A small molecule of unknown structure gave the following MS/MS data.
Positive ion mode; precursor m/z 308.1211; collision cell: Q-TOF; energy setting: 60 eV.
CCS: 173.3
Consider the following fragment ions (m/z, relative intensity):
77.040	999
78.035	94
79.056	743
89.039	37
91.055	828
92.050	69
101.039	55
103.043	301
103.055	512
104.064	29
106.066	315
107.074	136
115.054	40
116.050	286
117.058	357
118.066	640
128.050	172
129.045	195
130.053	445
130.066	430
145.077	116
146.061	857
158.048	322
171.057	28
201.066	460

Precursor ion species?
[M+H]+
Composition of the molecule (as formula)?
C15H15F2N3O2
Substructure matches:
amide; benzene ring; pyrazole
Annotation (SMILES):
Cc1ccc(-n2[nH]c(C(=O)NC3CC3C(F)F)cc2=O)cc1
